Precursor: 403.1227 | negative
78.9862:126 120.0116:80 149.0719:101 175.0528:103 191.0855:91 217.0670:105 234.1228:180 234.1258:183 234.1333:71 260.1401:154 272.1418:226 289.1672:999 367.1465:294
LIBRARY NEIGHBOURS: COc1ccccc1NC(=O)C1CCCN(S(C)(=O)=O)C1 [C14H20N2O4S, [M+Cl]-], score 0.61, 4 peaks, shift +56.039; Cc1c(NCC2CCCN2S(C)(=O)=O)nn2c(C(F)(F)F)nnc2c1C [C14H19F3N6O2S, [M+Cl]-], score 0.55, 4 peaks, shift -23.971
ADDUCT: [M+Cl]-
CANDIDATE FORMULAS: C14H26F5O3P (-1.8 ppm), C15H22FN6O2P (+1.9 ppm), C16H24N4O4S (+4.0 ppm), C13H28N4O4S2 (-5.2 ppm), C15H23F3N2O5 (-7.1 ppm); 81 CHNOPSFCl formulas within 10 ppm
FORMULA: C16H24N4O4S
FRAGMENTS: 367.1465 C16H23N4O4S-; 289.1672 C15H21N4O2-; 260.1401 C14H18N3O2-; 234.1228 C12H16N3O2-; 78.9862 CH3O2S-
NEUTRAL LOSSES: ClH (hydrogen chloride) to 367.1465
SMILES: CNC(=O)c1cccc(NC(=O)CN2CCCN(S(C)(=O)=O)CC2)c1
INSTRUMENT: Bruker timsTOF Pro 2
COLLISION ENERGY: 40 eV
CCS: 191.8
